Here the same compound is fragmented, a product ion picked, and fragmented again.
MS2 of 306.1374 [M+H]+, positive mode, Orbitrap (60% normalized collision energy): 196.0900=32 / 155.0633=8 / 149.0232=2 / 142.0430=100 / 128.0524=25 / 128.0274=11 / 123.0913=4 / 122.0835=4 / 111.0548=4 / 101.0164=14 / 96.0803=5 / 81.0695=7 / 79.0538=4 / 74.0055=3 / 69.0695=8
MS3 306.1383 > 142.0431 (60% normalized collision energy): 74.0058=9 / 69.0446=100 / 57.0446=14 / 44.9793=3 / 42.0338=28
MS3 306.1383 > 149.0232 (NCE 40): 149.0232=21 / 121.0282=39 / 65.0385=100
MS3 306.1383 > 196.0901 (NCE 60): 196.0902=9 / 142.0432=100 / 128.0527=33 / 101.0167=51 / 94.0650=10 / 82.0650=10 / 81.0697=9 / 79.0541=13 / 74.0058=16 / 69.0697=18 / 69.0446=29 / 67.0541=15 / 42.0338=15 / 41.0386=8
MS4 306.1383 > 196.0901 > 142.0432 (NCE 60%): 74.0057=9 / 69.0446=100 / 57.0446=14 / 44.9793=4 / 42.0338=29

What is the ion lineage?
C14H20N5OS+ -(C9H12N2O)-> C5H8N3S+
C14H20N5OS+ -(C5H6N2O)-> C9H14N3S+ -(C4H6)-> C5H8N3S+
FORMULA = C14H19N5OS
SMILES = Cc1cnc(OCC2CCCN(c3nc(C)ns3)C2)nc1
